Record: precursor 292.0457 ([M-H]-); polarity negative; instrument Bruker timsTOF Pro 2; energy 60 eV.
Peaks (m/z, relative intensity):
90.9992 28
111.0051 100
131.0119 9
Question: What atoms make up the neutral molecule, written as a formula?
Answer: C12H6F3N5O
Question: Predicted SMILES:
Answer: O=C(Nc1ccnc2ncnn12)c1c(F)cc(F)cc1F
